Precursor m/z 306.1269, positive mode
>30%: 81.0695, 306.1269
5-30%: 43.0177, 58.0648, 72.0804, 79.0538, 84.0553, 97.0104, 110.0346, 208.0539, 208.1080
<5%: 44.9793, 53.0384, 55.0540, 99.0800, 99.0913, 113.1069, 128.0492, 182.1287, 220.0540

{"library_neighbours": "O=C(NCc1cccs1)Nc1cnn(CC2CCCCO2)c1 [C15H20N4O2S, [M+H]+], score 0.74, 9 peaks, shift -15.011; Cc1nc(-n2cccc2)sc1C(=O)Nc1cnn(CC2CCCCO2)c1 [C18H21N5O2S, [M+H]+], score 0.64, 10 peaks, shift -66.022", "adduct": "[M+H]+", "formula": "C15H19N3O2S", "precursor_ion": "C15H20N3O2S+", "fragments": "97.0104 C5H5S+, 81.0695 C6H9+, 43.0177 C2H3O+", "smiles": "O=C(Cc1ccsc1)Nc1cnn(CC2CCCCO2)c1", "instrument": "Orbitrap ID-X, MSn scans merged into one pseudo-MS2", "collision_energy": "stepped or merged NCE 20/40/45/60"}
